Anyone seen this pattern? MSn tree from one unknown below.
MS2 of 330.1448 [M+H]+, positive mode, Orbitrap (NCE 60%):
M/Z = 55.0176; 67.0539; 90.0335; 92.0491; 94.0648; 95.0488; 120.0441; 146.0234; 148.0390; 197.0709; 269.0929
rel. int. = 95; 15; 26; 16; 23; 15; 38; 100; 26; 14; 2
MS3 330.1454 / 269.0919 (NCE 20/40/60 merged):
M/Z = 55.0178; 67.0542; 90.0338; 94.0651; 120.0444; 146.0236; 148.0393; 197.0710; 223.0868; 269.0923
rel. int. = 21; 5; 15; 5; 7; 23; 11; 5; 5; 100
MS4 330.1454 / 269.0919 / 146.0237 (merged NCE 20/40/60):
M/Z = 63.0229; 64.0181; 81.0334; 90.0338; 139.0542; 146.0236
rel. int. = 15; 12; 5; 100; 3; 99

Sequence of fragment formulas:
C17H20N3O4+, minus C2H7NO gives C15H13N2O3+, minus C7H9NO gives C8H4NO2+
Predicted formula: C17H19N3O4. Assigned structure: CON(C)C(=O)c1ccccc1NC(=O)c1noc2c1CCCC2.
